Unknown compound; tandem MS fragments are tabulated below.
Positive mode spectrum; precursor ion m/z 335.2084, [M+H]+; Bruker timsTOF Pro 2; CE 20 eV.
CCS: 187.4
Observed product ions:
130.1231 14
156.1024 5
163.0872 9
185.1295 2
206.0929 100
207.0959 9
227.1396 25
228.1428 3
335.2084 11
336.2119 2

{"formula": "C17H26N4O3", "groups": "amide, urea, pyridine, piperidine", "smiles": "CCOC1CCN(C(=O)NCCC(=O)Nc2ccc(C)cn2)CC1"}
